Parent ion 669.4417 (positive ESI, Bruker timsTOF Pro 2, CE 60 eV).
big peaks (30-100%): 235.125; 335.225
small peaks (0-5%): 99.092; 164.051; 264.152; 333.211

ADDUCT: [2M+H]+
FORMULA: C18H27FN4O
RDBE: 7
SMILES: CCN1CCN(c2ccc(C(=O)N3CCC(N)CC3)cc2F)CC1
